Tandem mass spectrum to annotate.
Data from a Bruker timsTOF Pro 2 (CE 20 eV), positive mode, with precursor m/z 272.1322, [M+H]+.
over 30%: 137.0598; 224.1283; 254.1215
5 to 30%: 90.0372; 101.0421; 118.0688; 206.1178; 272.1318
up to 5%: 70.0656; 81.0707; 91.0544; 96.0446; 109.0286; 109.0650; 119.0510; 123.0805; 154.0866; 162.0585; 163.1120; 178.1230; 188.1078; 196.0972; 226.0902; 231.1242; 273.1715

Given [M+H]+, one obtains M = 272.1322 - 1.0073 = 271.1249 Da.
Exam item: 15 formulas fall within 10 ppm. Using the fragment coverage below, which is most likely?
C13H21NO3S +2.6 ppm, 96%
C11H23F2NS2 +3.4 ppm, 37%
C7H22N5O2PS +6.4 ppm, 48%
Fragment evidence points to C13H21NO3S; deviation +2.6 ppm, 4 rings plus double bonds.
Consistent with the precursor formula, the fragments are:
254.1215 C13H20NO2S+, loss of water (H2O)
224.1283 C12H18NO3+, loss of methanethiol (CH4S)
206.1178 C12H16NO2+, loss of CH6OS
137.0598 C8H9O2+, loss of C5H13NOS
101.0421 C5H9S+, loss of C8H13NO3
Annotation: CSCCC(CO)NC(=O)c1occc1C(C)C, C13H21NO3S
